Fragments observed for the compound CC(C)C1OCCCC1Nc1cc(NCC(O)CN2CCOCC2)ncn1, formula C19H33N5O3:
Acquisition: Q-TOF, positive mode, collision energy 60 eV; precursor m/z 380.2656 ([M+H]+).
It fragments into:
strong (>30%): 100.0762 123.0671 167.0933
medium (5-30%): 71.0500 122.0717 126.0918 137.0828 140.0821 144.1025 149.0827 293.1973
weak (<5%): 98.0969
